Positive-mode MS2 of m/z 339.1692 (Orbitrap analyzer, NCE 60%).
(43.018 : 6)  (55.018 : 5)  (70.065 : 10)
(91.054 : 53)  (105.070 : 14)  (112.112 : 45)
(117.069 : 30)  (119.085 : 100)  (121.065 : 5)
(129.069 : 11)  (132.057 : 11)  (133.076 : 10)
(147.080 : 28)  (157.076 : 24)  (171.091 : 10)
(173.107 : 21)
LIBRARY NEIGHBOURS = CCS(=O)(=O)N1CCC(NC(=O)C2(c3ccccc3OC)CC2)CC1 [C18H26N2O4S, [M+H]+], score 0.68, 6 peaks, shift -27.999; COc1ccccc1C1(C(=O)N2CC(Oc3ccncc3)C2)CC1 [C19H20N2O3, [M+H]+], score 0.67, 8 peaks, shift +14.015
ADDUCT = [M+H]+
FORMULA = C20H22N2O3
RDBE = 11
GROUPS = ester, benzene ring, imidazole
SMILES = CC(=O)OC(COc1cccc(C)c1)Cn1c(C)nc2ccccc21
